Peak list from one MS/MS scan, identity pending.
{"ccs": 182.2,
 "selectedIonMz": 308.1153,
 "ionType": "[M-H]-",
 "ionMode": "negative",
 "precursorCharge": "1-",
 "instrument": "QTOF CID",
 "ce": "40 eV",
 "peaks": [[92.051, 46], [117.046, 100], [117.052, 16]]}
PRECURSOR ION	C16H14N5O2-
FORMULA	C16H15N5O2
GROUPS	amide, methoxy, benzene ring, pyridine
SMILES	COc1ccc(CNC(=O)c2cnn(-c3ccccc3)n2)cn1
NAME	N-[(6-methoxypyridin-3-yl)methyl]-2-phenyl-2H-1,2,3-triazole-4-carboxamide
